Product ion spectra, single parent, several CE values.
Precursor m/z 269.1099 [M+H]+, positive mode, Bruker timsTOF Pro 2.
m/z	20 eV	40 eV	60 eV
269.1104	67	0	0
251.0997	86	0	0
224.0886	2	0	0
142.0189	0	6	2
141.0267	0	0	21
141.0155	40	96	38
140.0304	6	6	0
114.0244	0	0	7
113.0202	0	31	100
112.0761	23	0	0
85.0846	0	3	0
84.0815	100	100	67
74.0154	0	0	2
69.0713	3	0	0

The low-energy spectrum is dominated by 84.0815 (C5H10N+), the high-energy spectrum by 113.0202 (C6H3F2+).
{"formula": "C13H14F2N2O2", "smiles": "O=C(NC1CCCCNC1=O)c1cc(F)ccc1F"}
